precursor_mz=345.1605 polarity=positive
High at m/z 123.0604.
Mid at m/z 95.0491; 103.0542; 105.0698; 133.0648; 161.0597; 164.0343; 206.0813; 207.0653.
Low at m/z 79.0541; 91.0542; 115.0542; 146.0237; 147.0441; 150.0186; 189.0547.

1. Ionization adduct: [M+H]+
2. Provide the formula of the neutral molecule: C19H21FN2O3
3. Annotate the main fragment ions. 206.0813 C11H12NO3+, 164.0343 C8H6NO3+, 161.0597 C10H9O2+, 133.0648 C9H9O+, 123.0604 C8H8F+, 105.0698 C8H9+, 103.0542 C8H7+, 95.0491 C6H7O+
4. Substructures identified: amide, lactam, benzene ring, furan, aryl fluoride
5. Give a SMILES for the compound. Cc1ccc(CNC(=O)c2coc3c2C(=O)NCC(C)(C)C3)cc1F
6. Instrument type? Orbitrap ID-X
7. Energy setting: NCE 60%
